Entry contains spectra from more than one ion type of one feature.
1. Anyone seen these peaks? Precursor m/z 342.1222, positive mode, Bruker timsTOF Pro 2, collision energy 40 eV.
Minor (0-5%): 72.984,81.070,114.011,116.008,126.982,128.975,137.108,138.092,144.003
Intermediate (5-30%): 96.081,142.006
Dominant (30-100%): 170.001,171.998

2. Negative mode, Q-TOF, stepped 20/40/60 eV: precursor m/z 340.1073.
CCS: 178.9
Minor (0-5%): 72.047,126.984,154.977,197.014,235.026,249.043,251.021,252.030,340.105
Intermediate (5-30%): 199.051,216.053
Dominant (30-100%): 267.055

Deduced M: 341.1149 from 342.1222 as [M+H]+; 341.1146 from 340.1073 as [M-H]-.
FORMULA	C15H20ClN3O4
FRAGMENTS	from the [M+H]+ precursor, 170.001 C7H5ClNO2+; 142.006 C6H5ClNO+; 114.011 C5H5ClN+; 96.081 C6H10N+
SMILES	CNC(=O)CC1(O)CCCN(C(=O)c2cnc(OC)c(Cl)c2)C1
